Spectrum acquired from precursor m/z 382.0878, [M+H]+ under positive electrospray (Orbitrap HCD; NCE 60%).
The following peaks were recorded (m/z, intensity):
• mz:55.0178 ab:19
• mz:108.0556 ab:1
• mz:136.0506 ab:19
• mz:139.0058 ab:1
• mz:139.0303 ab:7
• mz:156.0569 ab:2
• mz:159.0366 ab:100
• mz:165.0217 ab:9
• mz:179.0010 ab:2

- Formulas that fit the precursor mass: C10H22Cl2FN5O3S (+0.2 ppm), C13H17F2N3O6S (-0.2 ppm), C16H14ClF2N5O2 (+0.3 ppm), C16H16F5NO2S (-4.4 ppm); 73 CHNOPSFCl formulas within 5 ppm
- Determine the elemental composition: C16H14ClF2N5O2
- The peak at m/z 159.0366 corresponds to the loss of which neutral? C10H10ClN3O
- Compound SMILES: c1cc(Cl)ccc1-c1noc(CCNC(=O)c2cn(C)nc2C(F)F)n1
